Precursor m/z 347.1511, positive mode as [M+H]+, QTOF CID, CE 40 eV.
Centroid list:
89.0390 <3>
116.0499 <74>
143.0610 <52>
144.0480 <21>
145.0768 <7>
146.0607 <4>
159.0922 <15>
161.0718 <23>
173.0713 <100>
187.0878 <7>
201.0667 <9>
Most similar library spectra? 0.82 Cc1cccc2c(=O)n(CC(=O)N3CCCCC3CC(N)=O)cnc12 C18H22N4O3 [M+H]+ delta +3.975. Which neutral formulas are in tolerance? C18H23N2O3P (-2.3 ppm), C20H18N4O2 (+2.4 ppm), C20H26OS2 (+3.8 ppm); 71 CHNOPSFCl formulas within 10 ppm. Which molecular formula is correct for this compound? C20H18N4O2. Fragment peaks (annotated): 173.0713 C10H9N2O+; 161.0718 C9H9N2O+; 159.0922 C10H11N2+; 143.0610 C9H7N2+; 116.0499 C8H6N+. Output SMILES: Cc1cccc2c(=O)n(CC(=O)N(C)Cc3cccc(C#N)c3)cnc12. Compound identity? N-[(3-cyanophenyl)methyl]-N-methyl-2-(8-methyl-4-oxo-3,4-dihydroquinazolin-3-yl)acetamide.
